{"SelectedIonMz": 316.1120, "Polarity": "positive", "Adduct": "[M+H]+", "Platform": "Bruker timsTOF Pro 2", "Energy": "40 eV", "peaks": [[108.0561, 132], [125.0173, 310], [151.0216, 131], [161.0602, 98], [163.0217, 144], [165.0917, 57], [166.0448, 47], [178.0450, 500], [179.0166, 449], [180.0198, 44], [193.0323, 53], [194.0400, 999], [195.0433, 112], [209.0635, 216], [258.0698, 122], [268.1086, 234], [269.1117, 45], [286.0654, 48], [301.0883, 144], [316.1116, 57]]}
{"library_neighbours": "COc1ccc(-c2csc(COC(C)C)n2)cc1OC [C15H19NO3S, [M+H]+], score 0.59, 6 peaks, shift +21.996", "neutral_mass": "315.1041", "formula": "C16H17N3O2S", "fragments": "301.0883 C15H15N3O2S+, 286.0654 C14H12N3O2S+, 258.0698 C13H12N3OS+, 178.0450 C8H8N3S+, 166.0448 C7H8N3S+", "groups": "methoxy; benzene ring; pyrazole; thiazole", "smiles": "c1(-c2cnn(C)c2)nc(-c2ccc(OC)cc2OC)c(C)s1", "name": "4-(2,4-dimethoxyphenyl)-5-methyl-2-(1-methyl-1H-pyrazol-4-yl)-1,3-thiazole"}
